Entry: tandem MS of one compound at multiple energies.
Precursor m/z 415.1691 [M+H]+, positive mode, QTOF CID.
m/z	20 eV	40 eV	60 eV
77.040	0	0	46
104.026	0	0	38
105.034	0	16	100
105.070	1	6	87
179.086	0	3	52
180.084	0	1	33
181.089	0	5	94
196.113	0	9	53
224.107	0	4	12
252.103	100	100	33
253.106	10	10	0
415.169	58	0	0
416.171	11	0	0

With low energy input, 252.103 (C16H14NO2+) is the prominent product ion; with high energy input, 105.034 (C7H5O+) is.
1. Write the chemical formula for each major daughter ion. 252.103 C16H14NO2+; 224.107 C15H14NO+; 196.113 C14H14N+; 105.070 C8H9+; 105.034 C7H5O+; 104.026 C7H4O+; 77.040 C6H5+
2. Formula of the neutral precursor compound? C22H26N2O4S
3. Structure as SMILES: Cc1cccc(CNC(=O)c2ccc(C(=O)N3CCCC(S(C)(=O)=O)C3)cc2)c1
